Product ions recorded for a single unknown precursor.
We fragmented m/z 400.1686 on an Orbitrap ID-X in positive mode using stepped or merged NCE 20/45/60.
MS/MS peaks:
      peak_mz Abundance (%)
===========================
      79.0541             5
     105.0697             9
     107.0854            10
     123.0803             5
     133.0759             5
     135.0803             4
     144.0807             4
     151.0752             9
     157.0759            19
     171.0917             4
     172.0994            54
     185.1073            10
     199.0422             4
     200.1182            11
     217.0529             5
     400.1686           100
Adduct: [M+H]+
Formula: C21H25N3O3S
Smiles: C(Cc1ccc(-c2ccnn2C)cc1)NS(=O)(=O)c1cc(C)c(C)cc1OC
